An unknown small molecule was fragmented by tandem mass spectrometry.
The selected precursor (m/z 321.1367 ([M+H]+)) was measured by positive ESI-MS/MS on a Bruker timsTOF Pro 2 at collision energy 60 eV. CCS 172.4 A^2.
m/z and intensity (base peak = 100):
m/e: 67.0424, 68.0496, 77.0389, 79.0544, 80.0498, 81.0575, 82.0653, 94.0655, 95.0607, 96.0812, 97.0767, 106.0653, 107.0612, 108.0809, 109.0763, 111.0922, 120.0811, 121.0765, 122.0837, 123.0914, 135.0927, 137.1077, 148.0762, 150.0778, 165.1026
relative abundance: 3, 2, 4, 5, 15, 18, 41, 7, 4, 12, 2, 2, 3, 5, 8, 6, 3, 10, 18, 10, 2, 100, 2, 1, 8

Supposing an [M+H]+ ion, M works out to 321.1367 - 1.0073 = 320.1294 Da.
Tolerance 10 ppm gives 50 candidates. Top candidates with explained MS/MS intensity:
C15H17FN4O3 +3.0 ppm, 100%
C12H22Cl2N6 +3.5 ppm, 100%
C11H16N10S +4.4 ppm, 100%
C13H14F2N8 -4.8 ppm, 100%
C18H16N4O2 +6.6 ppm, 100%
Equally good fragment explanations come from C15H17FN4O3 and C12H22Cl2N6. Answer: C15H17FN4O3, with +3.0 ppm error and RDBE 9.
Breaking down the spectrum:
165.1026 C9H13N2O+, loss of C6H5FN2O2
137.1077 C8H13N2+, loss of C7H5FN2O3
123.0914 C7H11N2+, loss of C8H7FN2O3
122.0837 C7H10N2+, loss of C8H8FN2O3
121.0765 C7H9N2+, loss of C8H9FN2O3
111.0922 C6H11N2+, loss of C9H7FN2O3
109.0763 C6H9N2+, loss of C9H9FN2O3
94.0655 C6H8N+, loss of C9H10FN3O3
80.0498 C5H6N+, loss of C10H12FN3O3
Assign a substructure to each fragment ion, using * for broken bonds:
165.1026 *C(=O)C(C)c1c(C)nn(C)c1C
137.1077 *C(C)c1c(C)nn(C)c1C
111.0922 *c1c(C)nn(C)c1C
109.0763 *c1c(C)nn(C)c1C
Final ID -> Fc1ccc(NC(=O)C(C)c2c(C)nn(C)c2C)c([N+](=O)[O-])c1 | C15H17FN4O3
